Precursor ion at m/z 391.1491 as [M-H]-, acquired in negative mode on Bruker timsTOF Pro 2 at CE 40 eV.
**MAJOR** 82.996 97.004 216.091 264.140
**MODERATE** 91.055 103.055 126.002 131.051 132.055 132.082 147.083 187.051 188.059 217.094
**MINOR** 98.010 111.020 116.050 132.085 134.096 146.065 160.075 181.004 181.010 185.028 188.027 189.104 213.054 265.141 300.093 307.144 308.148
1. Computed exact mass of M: 392.1558
2. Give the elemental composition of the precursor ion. C23H23N2O2S-
3. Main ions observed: 264.140 C18H18NO-, 216.091 C12H12N2O2-, 82.996 C4H3S-
4. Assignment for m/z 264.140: C18H18NO-
5. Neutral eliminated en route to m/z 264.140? C5H5NOS
6. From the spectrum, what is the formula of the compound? C23H24N2O2S
7. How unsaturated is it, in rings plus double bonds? 13
8. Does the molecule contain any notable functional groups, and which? amide; benzene ring; thiophene
9. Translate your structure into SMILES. Cc1cccc(C(C)NC(=O)C(Cc2ccccc2)NC(=O)c2cccs2)c1
